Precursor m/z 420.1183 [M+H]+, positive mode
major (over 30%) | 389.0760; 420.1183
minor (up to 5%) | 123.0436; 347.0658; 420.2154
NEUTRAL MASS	419.1115
FORMULA	C20H19F2N3O3S
NEUTRAL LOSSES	CH5N (methylamine) to 389.0760
SMILES	CNC(=O)CSc1ncc(-c2ccc(OC)cc2)n1-c1ccc(OC(F)F)cc1
INSTRUMENT	Orbitrap ID-X
COLLISION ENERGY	NCE 20%
